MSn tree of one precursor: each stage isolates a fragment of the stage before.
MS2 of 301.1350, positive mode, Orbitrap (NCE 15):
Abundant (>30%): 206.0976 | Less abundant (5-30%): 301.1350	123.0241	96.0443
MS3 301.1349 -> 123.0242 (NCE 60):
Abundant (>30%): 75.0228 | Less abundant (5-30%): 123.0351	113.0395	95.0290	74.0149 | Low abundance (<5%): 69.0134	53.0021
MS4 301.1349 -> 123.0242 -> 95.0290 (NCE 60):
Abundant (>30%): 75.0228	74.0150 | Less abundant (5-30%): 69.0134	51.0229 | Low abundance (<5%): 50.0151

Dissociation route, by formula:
C17H18FN2O2+ -(C10H14N2O)-> C7H4FO+ -(CO)-> C6H4F+
ADDUCT	[M+H]+
FORMULA	C17H17FN2O2
SMILES	O=C(c1ccccc1F)N1CCC(Oc2ccccn2)CC1
